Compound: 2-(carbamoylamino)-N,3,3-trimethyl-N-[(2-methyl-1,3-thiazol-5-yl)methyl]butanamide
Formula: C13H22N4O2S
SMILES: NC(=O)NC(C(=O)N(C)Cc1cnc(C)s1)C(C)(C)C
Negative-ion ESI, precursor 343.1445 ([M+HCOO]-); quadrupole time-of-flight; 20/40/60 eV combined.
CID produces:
x = { 98.0045, 98.0118, 135.0446, 155.0812, 155.0877, 203.0581, 268.0602, 268.0678, 295.1181, 297.1366, 298.0718 };
y = { 5, 28, 5, 100, 17, 5, 5, 4, 4, 5, 12 };
ion = ["", "C3H2N2O2-", "", "C7H11N2O2-", "", "", "", "", "", "C13H21N4O2S-", ""]
